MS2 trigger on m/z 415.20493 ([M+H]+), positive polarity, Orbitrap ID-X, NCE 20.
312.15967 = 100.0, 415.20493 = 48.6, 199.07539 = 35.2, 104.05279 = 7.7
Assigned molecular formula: C23H30N2O3S. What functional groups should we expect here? amide, tertiary amine, thioether, benzene ring. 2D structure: CCOc1ccc2ccccc2c1C(=O)NCC1(N2CCSCC2)CCOCC1.
